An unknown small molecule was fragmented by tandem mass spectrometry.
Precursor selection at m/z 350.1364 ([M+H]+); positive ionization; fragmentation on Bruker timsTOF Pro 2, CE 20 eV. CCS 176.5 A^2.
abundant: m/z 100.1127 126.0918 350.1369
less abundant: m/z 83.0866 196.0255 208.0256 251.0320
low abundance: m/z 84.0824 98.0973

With [M+H]+ as the ion type, we get M = 350.1364 - 1.0073 = 349.1291.
Taking C17H23N3OS2 from the 71 candidates at 10 ppm (+2.5 ppm error, RDBE 8).
MS2 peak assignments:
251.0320 C11H11N2OS2+, loss of C6H13N
208.0256 C10H10NS2+, loss of C7H14N2O
196.0255 C9H10NS2+, loss of C8H14N2O
126.0918 C7H12NO+, loss of C10H12N2S2
100.1127 C6H14N+, loss of C11H10N2OS2
83.0866 C6H11+, loss of C11H13N3OS2
In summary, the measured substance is Cc1nc(-c2ccc(CCNC(=O)N3CCCC(C)C3)s2)cs1, of composition C17H23N3OS2.
